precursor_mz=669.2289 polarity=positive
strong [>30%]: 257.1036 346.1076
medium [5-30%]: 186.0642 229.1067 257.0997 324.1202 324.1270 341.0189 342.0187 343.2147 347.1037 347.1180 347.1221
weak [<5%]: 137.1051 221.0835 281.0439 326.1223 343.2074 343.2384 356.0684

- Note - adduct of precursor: [2M+Na]+
- How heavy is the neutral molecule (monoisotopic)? 323.1191
- Best-fit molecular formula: C16H21NO4S
- Elucidated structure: c1cccc(S(C)(=O)=O)c1C(=O)N1CCC2(CCCOC2)C1
- What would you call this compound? 2-(2-methanesulfonylbenzoyl)-7-oxa-2-azaspiro[4.5]decane
- MS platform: Bruker timsTOF Pro 2
- Which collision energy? 40 eV
- CCS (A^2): 239.5
